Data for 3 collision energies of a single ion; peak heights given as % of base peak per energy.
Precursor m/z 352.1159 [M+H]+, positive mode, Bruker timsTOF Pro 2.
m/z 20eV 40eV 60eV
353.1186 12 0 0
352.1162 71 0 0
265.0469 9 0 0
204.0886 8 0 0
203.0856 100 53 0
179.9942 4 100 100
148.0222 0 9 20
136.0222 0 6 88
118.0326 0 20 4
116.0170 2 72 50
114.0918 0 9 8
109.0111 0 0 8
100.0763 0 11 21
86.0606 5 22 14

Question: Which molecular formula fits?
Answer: C16H21N3O2S2
Question: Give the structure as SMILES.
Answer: O=C(CSCc1nc2ccccc2s1)NCCN1CCOCC1
